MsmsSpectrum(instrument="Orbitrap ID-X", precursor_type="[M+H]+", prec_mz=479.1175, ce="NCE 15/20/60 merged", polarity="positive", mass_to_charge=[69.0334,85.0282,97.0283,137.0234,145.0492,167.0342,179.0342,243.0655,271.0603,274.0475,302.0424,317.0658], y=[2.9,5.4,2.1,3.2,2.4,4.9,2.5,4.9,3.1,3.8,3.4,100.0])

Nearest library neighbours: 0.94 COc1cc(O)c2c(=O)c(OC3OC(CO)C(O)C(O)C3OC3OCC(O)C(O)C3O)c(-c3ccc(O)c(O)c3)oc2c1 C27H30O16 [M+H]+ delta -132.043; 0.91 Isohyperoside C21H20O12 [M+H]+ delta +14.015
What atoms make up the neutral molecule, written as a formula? C22H22O12
Annotated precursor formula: C22H23O12+
Product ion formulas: 317.0658 C16H13O7+, 243.0655 C14H11O4+, 85.0282 C4H5O2+
Chemotaxonomic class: Phenylpropanoids and polyketides > Flavonoids > Flavonoid glycosides
Biosynthetic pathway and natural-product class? Shikimates and Phenylpropanoids / Flavonoids / Flavonols
SMILES: COc1cc(O)c2c(=O)c(OC3OC(CO)C(O)C(O)C3O)c(-c3ccc(O)c(O)c3)oc2c1
Identity: Rhamnetin 3-O-
Reported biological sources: Oxytropis strobilacea, Oxytropis racemosa
